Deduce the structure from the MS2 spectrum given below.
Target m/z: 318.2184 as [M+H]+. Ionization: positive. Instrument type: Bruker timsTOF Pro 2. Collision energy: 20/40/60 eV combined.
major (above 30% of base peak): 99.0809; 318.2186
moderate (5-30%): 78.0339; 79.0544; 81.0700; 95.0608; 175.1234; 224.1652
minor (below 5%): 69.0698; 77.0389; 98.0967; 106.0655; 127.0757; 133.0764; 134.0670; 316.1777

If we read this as [M+H]+, the neutral should be 318.2184 - 1.0073 = 317.2111 Da.
There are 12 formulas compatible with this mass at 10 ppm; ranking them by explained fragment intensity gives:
C18H27N3O2 +2.5 ppm, 98%
C15H28FN3O3 -1.1 ppm, 82%
C15H31N3O2S -8.1 ppm, 82%
C11H24FN9O +7.4 ppm, 75%
C11H27N9S +0.3 ppm, 65%
The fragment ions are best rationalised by C18H27N3O2 (delta +2.5 ppm, RDBE 7).
Fragment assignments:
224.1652 C13H22NO2+, loss of C5H6N2
175.1234 C11H15N2+, loss of C7H13NO2
99.0809 C6H11O+, loss of C12H17N3O
95.0608 C5H7N2+, loss of C13H21NO2
81.0700 C6H9+, loss of C12H19N3O2
Matched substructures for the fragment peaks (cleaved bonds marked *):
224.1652 *C1CCC(NC(=O)C2(C)CCOCC2)CC1
175.1234 *C1CCC(Nc2ccccn2)CC1
99.0809 *C1(C)CCOCC1
95.0608 *Nc1ccccn1
Formula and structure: C18H27N3O2; CC1(C(=O)NC2CCC(Nc3ccccn3)CC2)CCOCC1
